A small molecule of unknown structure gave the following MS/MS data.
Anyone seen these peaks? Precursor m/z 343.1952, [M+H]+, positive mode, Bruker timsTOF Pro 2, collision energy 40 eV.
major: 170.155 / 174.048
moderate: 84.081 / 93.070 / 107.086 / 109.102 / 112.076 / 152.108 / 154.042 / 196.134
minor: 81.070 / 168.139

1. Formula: C16H24F2N4O2
2. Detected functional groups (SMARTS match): urea, piperidine, pyrazole
3. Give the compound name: N-[1-(2,2-difluoroethyl)-1H-pyrazol-3-yl]-3-(oxan-4-yl)piperidine-1-carboxamide
4. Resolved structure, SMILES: O=C(Nc1ccn(CC(F)F)n1)N1CCCC(C2CCOCC2)C1
